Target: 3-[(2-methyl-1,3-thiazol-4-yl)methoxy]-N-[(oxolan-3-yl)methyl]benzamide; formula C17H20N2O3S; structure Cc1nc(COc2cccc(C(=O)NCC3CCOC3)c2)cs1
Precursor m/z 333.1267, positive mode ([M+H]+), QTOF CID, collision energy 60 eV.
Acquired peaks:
small peaks [0-5%]:
103.054; 119.050 [C8H7O+]; 102.047
mid-size peaks [5-30%]:
91.055 [C7H7+]; 121.029 [C7H5O2+]; 163.022; 135.027; 93.034 [C6H5O+]; 147.045 [C9H7O2+]; 134.019
big peaks [30-100%]:
112.022 [C5H6NS+]; 70.996
